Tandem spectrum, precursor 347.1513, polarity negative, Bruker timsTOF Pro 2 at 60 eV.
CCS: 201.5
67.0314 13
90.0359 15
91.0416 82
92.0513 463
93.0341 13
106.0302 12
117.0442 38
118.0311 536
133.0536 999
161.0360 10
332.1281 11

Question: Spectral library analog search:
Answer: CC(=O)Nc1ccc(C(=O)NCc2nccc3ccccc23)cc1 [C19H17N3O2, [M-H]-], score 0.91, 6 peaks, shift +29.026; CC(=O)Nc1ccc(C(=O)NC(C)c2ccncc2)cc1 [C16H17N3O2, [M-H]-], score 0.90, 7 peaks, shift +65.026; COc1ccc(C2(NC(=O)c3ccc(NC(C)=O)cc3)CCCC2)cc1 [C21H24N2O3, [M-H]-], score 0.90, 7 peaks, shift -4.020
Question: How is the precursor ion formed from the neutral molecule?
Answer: [M-H]-
Question: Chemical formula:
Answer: C20H20N4O2
Question: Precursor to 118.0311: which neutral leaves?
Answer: C13H15N3O
Question: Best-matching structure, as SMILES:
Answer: CC(=O)Nc1ccc(C(=O)NC(C)c2ccc(-n3ccnc3)cc2)cc1
